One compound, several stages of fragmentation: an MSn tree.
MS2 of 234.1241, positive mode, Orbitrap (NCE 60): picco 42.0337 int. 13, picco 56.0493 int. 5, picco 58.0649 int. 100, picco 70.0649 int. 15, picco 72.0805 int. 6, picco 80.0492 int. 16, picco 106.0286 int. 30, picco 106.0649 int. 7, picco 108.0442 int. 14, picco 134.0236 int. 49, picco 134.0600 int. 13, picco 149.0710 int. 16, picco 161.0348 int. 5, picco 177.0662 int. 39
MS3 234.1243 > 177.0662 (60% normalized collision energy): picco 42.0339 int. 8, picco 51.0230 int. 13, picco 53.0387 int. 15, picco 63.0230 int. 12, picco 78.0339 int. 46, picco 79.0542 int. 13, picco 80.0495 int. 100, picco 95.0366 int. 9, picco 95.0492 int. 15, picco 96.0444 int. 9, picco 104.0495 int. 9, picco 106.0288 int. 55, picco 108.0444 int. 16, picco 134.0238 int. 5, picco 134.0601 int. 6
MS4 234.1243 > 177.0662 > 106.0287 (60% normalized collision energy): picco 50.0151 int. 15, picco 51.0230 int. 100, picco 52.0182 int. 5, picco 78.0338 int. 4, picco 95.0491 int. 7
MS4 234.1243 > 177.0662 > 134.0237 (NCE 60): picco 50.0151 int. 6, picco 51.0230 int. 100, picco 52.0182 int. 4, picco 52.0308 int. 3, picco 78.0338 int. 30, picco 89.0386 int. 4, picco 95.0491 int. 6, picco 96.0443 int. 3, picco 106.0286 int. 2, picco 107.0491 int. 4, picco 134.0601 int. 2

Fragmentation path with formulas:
C12H16N3O2+ -(C3H7N)-> C9H9N2O2+ -(C3H5NO)-> C6H4NO+
C12H16N3O2+ -(C3H7N)-> C9H9N2O2+ -(C2H5N)-> C7H4NO2+
{"adduct": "[M+H]+", "formula": "C12H15N3O2", "name": "Pardoprunox", "smiles": "c1(=O)[nH]c2cccc(N3CCN(C)CC3)c2o1"}
